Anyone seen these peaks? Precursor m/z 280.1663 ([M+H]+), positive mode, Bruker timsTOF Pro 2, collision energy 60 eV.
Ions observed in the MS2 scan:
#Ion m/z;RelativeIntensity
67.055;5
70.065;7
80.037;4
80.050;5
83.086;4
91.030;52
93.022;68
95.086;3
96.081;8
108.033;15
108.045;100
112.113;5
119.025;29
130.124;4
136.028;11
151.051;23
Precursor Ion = C14H22N3O3+
Fragments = 108.045 C6H6NO+, 93.022 C5H3NO+, 91.030 C5H3N2+
Formula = C14H21N3O3
Smiles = COc1cccc(NC(=O)N2CCC(C)(CO)CC2)n1
Name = 4-(hydroxymethyl)-N-(6-methoxypyridin-2-yl)-4-methylpiperidine-1-carboxamide
